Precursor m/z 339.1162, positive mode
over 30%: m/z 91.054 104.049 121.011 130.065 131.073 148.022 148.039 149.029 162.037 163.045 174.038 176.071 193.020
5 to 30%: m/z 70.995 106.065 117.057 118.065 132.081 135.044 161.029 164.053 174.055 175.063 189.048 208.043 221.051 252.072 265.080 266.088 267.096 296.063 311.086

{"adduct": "[M+H]+", "formula": "C19H18N2O2S", "class": "Organonitrogen compounds / Amines", "groups": "ester; aniline nitrogen; benzene ring; thiazole", "smiles": "CCOC(=O)c1ccc(N(C)c2csc(-c3ccccc3)n2)cc1", "name": "Neuropathiazol", "instrument": "Orbitrap ID-X", "collision_energy": "60% (normalized)"}
